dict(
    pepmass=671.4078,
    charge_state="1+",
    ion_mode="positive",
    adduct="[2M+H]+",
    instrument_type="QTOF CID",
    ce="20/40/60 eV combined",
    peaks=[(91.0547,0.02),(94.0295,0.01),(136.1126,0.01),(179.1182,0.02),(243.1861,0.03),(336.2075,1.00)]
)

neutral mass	335.1998
formula	C21H25N3O
smiles	O=C(c1cc[nH]c1)N1CC2CCC1C1CN(Cc3ccccc3)CC21
